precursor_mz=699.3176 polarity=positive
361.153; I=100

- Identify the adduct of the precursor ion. [2M+Na]+
- Determine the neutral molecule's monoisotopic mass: 338.1630
- Molecular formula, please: C20H22N2O3
- MS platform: Bruker timsTOF Pro 2
- CE: 40 eV
- CCS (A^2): 250.1
